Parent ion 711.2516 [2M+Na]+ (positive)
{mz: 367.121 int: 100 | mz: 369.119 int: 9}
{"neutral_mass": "344.1307", "formula": "C17H20N4O2S", "instrument": "Bruker timsTOF Pro 2", "collision_energy": "20 eV", "ccs": "260.4"}
